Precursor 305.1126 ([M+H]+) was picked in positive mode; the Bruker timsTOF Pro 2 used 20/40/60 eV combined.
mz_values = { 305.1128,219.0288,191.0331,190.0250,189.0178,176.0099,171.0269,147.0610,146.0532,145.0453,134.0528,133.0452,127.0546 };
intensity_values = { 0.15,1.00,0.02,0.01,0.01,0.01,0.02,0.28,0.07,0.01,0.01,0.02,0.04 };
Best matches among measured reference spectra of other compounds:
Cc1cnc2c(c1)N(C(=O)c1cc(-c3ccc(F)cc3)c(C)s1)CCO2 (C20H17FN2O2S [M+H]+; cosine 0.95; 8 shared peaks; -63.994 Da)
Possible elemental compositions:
C10H16F4N2O4 (+2.3 ppm), C16H17FN2OS (+2.5 ppm), C7H18ClFN6O4 (-2.9 ppm), C8H21N2O8P (+5.8 ppm), C17H18FO2P (+8.2 ppm); 49 CHNOPSFCl formulas within 10 ppm
Formula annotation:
C16H17FN2OS
Enter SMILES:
Cc1sc(C(=O)N2CCC(N)C2)cc1-c1ccc(F)cc1
